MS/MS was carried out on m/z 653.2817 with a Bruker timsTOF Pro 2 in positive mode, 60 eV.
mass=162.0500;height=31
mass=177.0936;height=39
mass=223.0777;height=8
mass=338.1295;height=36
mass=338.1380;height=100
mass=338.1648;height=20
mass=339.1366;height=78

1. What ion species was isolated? [2M+Na]+
2. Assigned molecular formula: C18H21NO4
3. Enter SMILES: CC(C)(NC(=O)CCc1ccco1)c1ccc2c(c1)OCCO2
